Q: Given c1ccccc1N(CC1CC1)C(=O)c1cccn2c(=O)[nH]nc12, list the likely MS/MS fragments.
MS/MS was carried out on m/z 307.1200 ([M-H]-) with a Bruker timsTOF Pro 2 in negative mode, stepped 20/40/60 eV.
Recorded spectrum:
s, above 30% of base peak: [210.067,307.121 [C17H15N4O2-]]
m, 5-30%: [133.027,134.035 [C6H4N3O-]]
w, below 5%: [146.097 [C10H12N-]]
CCS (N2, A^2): 246.2
